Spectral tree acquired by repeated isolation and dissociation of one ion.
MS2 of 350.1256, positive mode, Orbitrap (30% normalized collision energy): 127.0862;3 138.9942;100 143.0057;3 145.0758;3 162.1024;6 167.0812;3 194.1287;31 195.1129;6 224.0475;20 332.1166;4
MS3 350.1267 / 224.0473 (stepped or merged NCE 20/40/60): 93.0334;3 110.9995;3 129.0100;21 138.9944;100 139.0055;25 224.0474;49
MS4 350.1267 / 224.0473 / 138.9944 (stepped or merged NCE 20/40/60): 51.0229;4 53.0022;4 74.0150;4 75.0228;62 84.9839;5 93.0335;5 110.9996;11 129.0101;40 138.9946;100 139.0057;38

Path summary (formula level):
C17H21ClN3O3+, minus C6H10N2O gives C11H11ClNO2+, minus C4H7NO gives C7H4ClO+
1. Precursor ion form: [M+H]+
2. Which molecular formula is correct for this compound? C17H20ClN3O3
3. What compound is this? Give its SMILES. COCCn1cc(C2OCCC2NC(=O)c2ccc(Cl)cc2)cn1
